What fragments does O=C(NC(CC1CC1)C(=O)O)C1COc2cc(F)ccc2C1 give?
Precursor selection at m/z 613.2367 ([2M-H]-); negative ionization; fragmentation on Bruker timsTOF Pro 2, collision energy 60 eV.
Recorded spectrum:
Strong, > 30 %: 128.0720 [C6H10NO2-]; 151.0567 [C9H8FO-]; 179.0518 [C10H8FO2-]; 262.1250 [C15H17FNO2-]
Medium, 5–30 %: 154.0504 [C7H8NO3-]; 176.0512 [C10H7FNO-]
Weak, ≤ 5 %: 138.0931
